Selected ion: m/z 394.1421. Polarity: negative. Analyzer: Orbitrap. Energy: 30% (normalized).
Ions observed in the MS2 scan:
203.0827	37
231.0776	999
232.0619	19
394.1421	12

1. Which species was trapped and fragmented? [M-H]-
2. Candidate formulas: C14H18F5N7O (+0.2 ppm), C22H25N3S2 (+1.0 ppm), C11H28ClF2N7S2 (-2.6 ppm), C21H21N3O5 (+3.2 ppm); 61 CHNOPSFCl formulas within 5 ppm
3. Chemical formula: C21H21N3O5
4. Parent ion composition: C21H20N3O5-
5. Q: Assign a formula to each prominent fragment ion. 231.0776 C12H11N2O3-; 203.0827 C11H11N2O2-
6. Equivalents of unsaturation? 13
7. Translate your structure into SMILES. O=C(Nc1cnc2c(c1)COCC2)C1CC(=O)N(c2ccc3c(c2)OCCO3)C1
